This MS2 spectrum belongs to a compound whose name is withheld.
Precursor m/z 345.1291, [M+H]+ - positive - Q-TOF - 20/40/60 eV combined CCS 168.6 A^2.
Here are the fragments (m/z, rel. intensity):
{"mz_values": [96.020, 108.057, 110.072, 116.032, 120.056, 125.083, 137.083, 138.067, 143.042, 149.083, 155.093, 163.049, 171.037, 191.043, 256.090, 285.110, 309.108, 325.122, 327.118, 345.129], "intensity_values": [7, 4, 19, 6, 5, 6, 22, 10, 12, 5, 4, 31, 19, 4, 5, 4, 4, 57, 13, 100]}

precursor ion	C13H16F3N6O2+
neutral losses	H2O (water) to 327.118; FH (hydrogen fluoride) to 325.122; H4O2 (two waters) to 309.108
formula	C13H15F3N6O2
groups	amide, pyrazole, trifluoromethyl
smiles	C(C(=O)NC1CCOC1c1ncn[nH]1)n1cc(C)c(C(F)(F)F)n1
name	2-[4-methyl-3-(trifluoromethyl)-1H-pyrazol-1-yl]-N-[(2R,3S)-2-(1H-1,2,4-triazol-5-yl)oxolan-3-yl]acetamide
